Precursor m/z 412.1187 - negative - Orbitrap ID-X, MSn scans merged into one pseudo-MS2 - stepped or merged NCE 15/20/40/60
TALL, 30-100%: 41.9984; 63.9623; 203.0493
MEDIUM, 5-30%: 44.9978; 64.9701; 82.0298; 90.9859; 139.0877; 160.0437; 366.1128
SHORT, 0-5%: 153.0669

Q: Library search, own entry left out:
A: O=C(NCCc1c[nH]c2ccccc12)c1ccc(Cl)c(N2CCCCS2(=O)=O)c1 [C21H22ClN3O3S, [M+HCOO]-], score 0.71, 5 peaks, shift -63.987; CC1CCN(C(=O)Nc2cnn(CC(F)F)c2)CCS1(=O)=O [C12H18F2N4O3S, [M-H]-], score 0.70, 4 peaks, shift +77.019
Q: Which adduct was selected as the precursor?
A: [M+HCOO]-
Q: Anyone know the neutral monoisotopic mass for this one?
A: 367.1202
Q: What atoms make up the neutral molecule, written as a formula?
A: C16H21N3O5S
Q: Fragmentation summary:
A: 366.1128 C16H20N3O5S-, 203.0493 C7H11N2O3S-, 160.0437 C6H10NO2S-, 139.0877 C7H11N2O-, 90.9859 C2H3O2S-, 64.9701 HO2S-, 63.9623 O2S-, 41.9984 CNO-
Q: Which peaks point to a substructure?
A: 41.9984 = cyanate
Q: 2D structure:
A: COc1ccc(CNC(=O)N2CC3(C2)C(C(N)=O)CCS3(=O)=O)cc1
Q: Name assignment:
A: N2-[(4-methoxyphenyl)methyl]-5,5-dioxo-5lambda6-thia-2-azaspiro[3.4]octane-2,8-dicarboxamide
